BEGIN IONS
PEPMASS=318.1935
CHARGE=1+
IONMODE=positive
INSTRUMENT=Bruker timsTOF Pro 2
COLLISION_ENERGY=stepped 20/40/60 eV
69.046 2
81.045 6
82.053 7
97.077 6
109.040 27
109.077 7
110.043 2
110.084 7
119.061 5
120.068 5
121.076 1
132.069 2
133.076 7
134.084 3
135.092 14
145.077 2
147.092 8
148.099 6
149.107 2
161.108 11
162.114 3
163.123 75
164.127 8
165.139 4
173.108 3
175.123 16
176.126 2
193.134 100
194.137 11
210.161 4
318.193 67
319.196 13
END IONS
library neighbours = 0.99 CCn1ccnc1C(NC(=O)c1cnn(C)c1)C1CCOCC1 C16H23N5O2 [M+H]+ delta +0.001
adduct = [M+H]+
neutral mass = 317.1852
candidate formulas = C16H23N5O2 (+3.3 ppm), C16H31NOS2 (+4.8 ppm), C13H27N5O2S (-7.3 ppm); 16 CHNOPSFCl formulas within 10 ppm
formula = C16H23N5O2
precursor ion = C16H24N5O2+
fragments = 193.134 C11H17N2O+, 175.123 C11H15N2+, 163.123 C10H15N2+, 135.092 C8H11N2+, 109.040 C5H5N2O+
groups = amide; imidazole; pyrazole
smiles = CCn1ccnc1C(NC(=O)c1cn[nH]c1C)C1CCOCC1
